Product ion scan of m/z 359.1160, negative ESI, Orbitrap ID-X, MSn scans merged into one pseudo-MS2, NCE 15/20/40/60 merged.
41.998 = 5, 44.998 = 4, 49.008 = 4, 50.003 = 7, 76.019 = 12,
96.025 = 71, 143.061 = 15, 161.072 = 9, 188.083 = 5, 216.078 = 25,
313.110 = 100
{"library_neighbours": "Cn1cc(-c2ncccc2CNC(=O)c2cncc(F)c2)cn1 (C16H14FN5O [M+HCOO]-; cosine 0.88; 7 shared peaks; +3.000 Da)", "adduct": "[M+HCOO]-", "formula": "C16H15FN4O2", "fragments": "313.110 C16H14FN4O2-, 216.078 C11H10N3O2-, 96.025 C5H3FN-", "smiles": "O=C(NCc1cncc(N2CCCC2=O)c1)c1cncc(F)c1"}
